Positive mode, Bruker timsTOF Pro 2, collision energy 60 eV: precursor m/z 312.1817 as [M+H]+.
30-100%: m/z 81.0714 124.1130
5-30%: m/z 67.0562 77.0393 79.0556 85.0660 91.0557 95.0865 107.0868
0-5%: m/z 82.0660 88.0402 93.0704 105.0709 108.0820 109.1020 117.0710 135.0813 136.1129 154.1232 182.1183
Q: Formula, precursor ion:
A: C16H26NO5+
Q: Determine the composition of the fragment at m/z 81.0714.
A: C6H9+
Q: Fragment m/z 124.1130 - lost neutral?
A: C8H12O5
Q: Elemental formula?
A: C16H25NO5
Q: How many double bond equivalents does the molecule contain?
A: 5
Q: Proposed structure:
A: O=C(O)C1CC2CCCCC2N1C(=O)COCC1CCCO1
